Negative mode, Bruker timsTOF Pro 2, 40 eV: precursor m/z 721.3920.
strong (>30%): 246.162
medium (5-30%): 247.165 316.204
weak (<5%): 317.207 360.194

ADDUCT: [2M-H]-
FORMULA: C19H27N3O4
GROUPS: carboxylic acid; amide; tertiary amine; benzene ring
NAME: 2-({3-[2-(azepan-1-yl)acetamido]phenyl}carbamoyl)-2,2-dimethylacetic acid
SMILES: CC(C)(C(=O)O)C(=O)Nc1cccc(NC(=O)CN2CCCCCC2)c1
